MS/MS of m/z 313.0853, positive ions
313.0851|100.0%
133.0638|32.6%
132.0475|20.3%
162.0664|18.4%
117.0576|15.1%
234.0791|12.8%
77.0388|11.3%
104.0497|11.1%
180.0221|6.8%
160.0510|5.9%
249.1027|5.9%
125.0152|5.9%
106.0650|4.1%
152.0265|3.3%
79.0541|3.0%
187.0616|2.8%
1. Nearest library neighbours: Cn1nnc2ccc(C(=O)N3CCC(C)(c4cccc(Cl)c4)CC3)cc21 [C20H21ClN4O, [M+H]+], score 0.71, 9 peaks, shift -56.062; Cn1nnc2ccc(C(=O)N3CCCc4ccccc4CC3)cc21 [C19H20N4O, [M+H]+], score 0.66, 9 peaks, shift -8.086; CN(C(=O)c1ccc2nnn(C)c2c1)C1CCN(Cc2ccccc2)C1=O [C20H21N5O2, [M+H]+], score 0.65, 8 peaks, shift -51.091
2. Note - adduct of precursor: [M+H]+
3. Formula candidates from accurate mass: C16H13ClN4O (+0.8 ppm), C13H14ClFN4O2 (-2.9 ppm), C13H19ClF2O2S (+5.7 ppm), C13H13FN2O6 (+7.2 ppm), C8H14ClFN6O4 (+10.0 ppm); 72 CHNOPSFCl formulas within 10 ppm
4. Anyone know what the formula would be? C16H13ClN4O
5. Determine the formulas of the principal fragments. 162.0664 C8H8N3O+, 117.0576 C8H7N+, 77.0388 C6H5+
6. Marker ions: 125.0152 = chlorobenzyl; 77.0388 = phenyl
7. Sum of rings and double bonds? 12
8. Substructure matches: amide, benzene ring, aryl chloride
9. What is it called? 5-(4-chloro-2,3-dihydro-1H-isoindole-2-carbonyl)-1-methyl-1H-1,2,3-benzotriazole
10. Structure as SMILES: Cn1nnc2cc(C(=O)N3Cc4cccc(Cl)c4C3)ccc21
11. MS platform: Bruker timsTOF Pro 2
12. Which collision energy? 20/40/60 eV combined
13. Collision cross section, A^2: 177.4
